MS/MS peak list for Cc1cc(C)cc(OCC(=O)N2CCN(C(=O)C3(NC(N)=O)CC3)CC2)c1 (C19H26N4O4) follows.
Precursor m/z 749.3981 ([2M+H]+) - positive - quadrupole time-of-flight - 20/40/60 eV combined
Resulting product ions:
127.0513 | 8 C5H7N2O2+; 249.1609 | 100 C14H21N2O2+; 332.1982 | 17 C18H26N3O3+
CCS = 259.6
